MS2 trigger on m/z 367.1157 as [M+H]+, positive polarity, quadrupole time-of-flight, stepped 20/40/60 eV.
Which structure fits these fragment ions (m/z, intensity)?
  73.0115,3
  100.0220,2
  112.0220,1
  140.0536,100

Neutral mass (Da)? 366.1072. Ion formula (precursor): C17H23N2O3S2+. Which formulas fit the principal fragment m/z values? 140.0536 C7H10NS+. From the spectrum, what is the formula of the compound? C17H22N2O3S2. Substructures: sulfonamide, benzene ring, thiazole. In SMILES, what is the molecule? Cc1csc(C(C)(C)NS(=O)(=O)c2cccc3c2OC(C)(C)C3)n1.
